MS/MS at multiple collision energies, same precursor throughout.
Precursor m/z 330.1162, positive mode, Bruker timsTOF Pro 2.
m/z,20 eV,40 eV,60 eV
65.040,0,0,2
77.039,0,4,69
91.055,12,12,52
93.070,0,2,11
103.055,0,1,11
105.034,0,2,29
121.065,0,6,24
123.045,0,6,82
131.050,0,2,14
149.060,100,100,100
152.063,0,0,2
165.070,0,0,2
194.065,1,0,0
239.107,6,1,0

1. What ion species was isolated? [M+H]+
2. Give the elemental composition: C18H19NO3S
3. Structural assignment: C1COc2ccc(CNC(=O)CSCc3ccccc3)cc2O1
